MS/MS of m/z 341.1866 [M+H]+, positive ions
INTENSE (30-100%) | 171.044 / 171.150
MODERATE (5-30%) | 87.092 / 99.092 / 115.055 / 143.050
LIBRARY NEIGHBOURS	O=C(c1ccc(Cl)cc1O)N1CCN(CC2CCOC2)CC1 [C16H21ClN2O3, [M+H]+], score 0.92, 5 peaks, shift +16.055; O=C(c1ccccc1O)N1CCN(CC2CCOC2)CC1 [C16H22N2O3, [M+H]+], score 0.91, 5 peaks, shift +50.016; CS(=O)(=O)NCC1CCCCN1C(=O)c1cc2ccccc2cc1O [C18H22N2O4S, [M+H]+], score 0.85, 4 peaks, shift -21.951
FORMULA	C20H24N2O3
GROUPS	amide; phenol; tertiary amine; benzene ring; piperazine
SMILES	O=C(c1ccc2ccccc2c1O)N1CCN(C2CCOCC2)CC1
NAME	2-[4-(oxan-4-yl)piperazine-1-carbonyl]naphthalen-1-ol
INSTRUMENT	Bruker timsTOF Pro 2
COLLISION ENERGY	40 eV
CCS	187.8
